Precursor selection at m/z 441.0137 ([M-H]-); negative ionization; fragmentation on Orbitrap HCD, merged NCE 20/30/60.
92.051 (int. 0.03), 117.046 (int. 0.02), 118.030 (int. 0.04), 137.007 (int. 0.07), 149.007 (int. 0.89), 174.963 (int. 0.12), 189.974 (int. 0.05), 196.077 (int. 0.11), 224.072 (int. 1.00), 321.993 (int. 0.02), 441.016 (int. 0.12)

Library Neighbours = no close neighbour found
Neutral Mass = 442.0213
Formula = C21H15ClN2O3S2
Precursor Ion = C21H14ClN2O3S2-
Fragments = 174.963 C6H4ClO2S-, 149.007 C8H5OS-, 118.030 C7H4NO-
Smiles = c1ccccc1N1C(=O)C(c2ccccc2)SC1=NS(=O)(=O)c1ccc(Cl)cc1
